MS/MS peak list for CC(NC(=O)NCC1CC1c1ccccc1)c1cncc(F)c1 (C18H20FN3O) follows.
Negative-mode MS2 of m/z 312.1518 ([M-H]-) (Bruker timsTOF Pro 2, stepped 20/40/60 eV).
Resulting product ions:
96.026;1.00
312.151;0.36
165.047;0.27
139.068;0.15
172.077;0.14
150.023;0.10
91.055;0.09
76.019;0.05
